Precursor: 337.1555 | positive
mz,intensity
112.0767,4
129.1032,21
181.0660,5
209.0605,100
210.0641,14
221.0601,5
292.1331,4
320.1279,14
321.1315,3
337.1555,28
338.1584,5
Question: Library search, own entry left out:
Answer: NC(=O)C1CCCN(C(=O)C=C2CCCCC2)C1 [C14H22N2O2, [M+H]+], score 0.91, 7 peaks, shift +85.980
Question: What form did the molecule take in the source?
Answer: [M+H]+
Question: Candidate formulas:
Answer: C15H23F3N2OS (-0.3 ppm), C20H20N2O3 (+2.5 ppm), C12H25ClN6OS (-5.0 ppm), C15H21ClN6O (+5.0 ppm), C17H21F5O (-9.0 ppm); 53 CHNOPSFCl formulas within 10 ppm
Question: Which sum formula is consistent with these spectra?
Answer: C20H20N2O3
Question: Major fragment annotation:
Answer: 320.1279 C20H18NO3+; 221.0601 C15H9O2+; 209.0605 C14H9O2+; 181.0660 C13H9O+; 129.1032 C6H13N2O+
Question: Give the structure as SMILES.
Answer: NC(=O)C1CCCN(C(=O)Cc2cc3c(ccc4ccccc43)o2)C1
Question: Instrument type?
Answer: Bruker timsTOF Pro 2
Question: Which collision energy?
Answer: 20 eV
Question: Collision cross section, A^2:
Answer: 177.0
